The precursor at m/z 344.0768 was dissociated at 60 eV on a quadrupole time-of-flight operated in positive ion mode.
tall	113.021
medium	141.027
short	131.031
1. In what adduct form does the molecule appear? [M+H]+
2. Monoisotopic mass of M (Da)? 343.0690
3. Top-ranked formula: C15H15F2NO4S
4. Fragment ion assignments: 113.021 C6H3F2+
5. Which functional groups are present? methoxy; sulfonamide; benzene ring; aryl fluoride
6. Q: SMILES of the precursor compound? COc1ccccc1OCCNS(=O)(=O)c1cc(F)cc(F)c1
